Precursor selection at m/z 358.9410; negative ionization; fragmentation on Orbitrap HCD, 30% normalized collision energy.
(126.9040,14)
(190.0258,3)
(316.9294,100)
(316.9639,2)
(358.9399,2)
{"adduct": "[M-H]-", "formula": "C12H9IO5", "fragments": "316.9294 C10H6IO4-; 190.0258 C10H6O4-; 126.9040 I-", "smiles": "CC(=O)Oc1cc(O)c(I)c2oc(C)cc(=O)c12", "name": "7-hydroxy-8-iodo-2-methyl-4-oxo-4H-chromen-5-yl acetate"}
